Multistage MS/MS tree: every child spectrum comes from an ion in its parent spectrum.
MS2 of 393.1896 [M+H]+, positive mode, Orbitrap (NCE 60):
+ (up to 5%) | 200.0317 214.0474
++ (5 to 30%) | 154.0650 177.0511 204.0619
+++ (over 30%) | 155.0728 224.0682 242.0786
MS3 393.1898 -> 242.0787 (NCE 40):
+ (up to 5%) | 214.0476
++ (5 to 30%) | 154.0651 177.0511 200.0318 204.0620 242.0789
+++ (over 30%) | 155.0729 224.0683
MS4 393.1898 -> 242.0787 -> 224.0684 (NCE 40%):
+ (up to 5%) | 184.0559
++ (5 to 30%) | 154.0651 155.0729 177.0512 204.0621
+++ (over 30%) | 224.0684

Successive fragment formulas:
C20H24F3N4O+ -(C8H13N3)-> C12H11F3NO+ -(H2O)-> C12H9F3N+
FORMULA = C20H23F3N4O
SMILES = O=C(c1ccc(C(F)(F)F)cc1N1CCCC1)N1CCC(c2cn[nH]c2)CC1
